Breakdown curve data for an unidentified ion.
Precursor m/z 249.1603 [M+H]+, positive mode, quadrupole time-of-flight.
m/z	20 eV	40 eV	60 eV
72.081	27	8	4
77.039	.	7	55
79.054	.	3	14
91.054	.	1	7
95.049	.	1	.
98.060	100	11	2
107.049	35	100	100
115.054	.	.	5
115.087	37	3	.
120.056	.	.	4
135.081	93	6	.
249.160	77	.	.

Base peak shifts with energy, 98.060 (C5H8NO+) first, then 107.049 (C7H7O+) at the top of the ramp.
Fragments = 135.081 C9H11O+; 115.087 C5H11N2O+; 107.049 C7H7O+; 98.060 C5H8NO+; 79.054 C6H7+; 77.039 C6H5+; 72.081 C4H10N+
Formula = C14H20N2O2
Name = N-[1-(4-hydroxyphenyl)propan-2-yl]pyrrolidine-1-carboxamide
Smiles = CC(Cc1ccc(O)cc1)NC(=O)N1CCCC1
